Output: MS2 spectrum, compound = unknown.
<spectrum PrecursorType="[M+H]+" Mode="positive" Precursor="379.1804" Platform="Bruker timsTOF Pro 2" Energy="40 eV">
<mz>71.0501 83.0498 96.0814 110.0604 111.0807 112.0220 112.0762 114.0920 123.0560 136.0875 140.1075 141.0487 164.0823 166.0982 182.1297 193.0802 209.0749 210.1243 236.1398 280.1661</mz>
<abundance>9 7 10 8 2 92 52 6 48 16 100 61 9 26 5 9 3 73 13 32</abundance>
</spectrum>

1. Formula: C18H26N4O3S
2. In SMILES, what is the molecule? CCOC1(c2nc(C3CCCO3)no2)CCN(Cc2nc(C)cs2)CC1
